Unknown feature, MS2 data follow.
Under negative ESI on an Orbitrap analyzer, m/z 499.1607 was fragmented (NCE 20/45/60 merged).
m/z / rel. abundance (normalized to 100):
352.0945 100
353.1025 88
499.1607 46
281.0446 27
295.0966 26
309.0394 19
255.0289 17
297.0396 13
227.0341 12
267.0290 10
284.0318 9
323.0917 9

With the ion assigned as [M-H]-, the free molecule has mass 499.1607 + 1.0073 = 500.1680.
Of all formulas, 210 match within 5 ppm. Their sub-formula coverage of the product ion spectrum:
C21H33N4O4PS2 -0.2 ppm, 84%
C15H32F3N4O7PS -0.3 ppm, 93%
C26H28O10 -0.5 ppm, 100%
C20H29FN6O4S2 +0.8 ppm, 92%
C26H28O10 accounts for the largest share of fragment intensity and is selected (-0.5 ppm, RDBE 13).
Explaining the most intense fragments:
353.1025 C20H17O6-, loss of an anhydro-deoxyhexose (C6H10O4)
352.0945 C20H16O6-, loss of C6H11O4
309.0394 C17H9O6-, loss of C9H18O4
297.0396 C16H9O6-, loss of C10H18O4
295.0966 C18H15O4-, loss of C8H12O6
284.0318 C15H8O6-, loss of C11H19O4
281.0446 C16H9O5-, loss of C10H18O5
267.0290 C15H7O5-, loss of C11H20O5
255.0289 C14H7O5-, loss of C12H20O5
Substructures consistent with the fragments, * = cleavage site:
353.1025 *Oc1c(-c2ccc(O)cc2)oc2c(CC=C(C)C)c(O)cc(O)c2c1=O
352.0945 *Oc1c(-c2ccc(O)cc2)oc2c(CC=C(C)C)c(O)cc(O)c2c1=O
297.0396 *Cc1c(O)cc(O)c2c(=O)c(O*)c(-c3ccc(O)cc3)oc12
284.0318 *Oc1c(-c2ccc(O)cc2)oc2c(*)c(O)cc(O)c2c1=O
Structure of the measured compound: Baohuoside II, C26H28O10, C1(C)OC(Oc2c(-c3ccc(O)cc3)oc3c(CC=C(C)C)c(O)cc(O)c3c2=O)C(O)C(O)C1O.
Which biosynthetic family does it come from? Shikimates and Phenylpropanoids / Flavonoids
Top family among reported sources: Berberidaceae
